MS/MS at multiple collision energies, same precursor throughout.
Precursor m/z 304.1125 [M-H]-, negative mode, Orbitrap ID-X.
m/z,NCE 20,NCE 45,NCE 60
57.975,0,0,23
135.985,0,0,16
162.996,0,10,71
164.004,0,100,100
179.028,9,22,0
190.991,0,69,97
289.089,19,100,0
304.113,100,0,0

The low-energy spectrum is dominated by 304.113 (C15H18N3O2S-), the high-energy spectrum by 164.004 (C7H4N2OS-).
1. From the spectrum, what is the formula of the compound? C15H19N3O2S
2. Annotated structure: COc1ccc2nc(NC(=O)CC3CCNCC3)sc2c1
3. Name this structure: N-(6-methoxy-1,3-benzothiazol-2-yl)-2-(piperidin-4-yl)acetamide
